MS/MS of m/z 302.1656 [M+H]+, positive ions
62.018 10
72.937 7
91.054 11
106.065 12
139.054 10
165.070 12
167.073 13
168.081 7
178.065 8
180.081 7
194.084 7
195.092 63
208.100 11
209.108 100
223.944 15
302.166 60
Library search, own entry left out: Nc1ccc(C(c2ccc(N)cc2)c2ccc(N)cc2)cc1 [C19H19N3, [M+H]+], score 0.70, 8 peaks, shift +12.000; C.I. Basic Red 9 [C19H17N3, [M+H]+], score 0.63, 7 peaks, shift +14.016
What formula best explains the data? C20H19N3
Compound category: Benzene and substituted derivatives / Diphenylmethanes
What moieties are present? aniline nitrogen; benzene ring
SMILES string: C1=CC(=N)C(C)=CC1=C(c1ccc(N)cc1)c1ccc(N)cc1
Instrument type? Orbitrap ID-X, MSn scans merged into one pseudo-MS2
CE: merged NCE 20/40/60
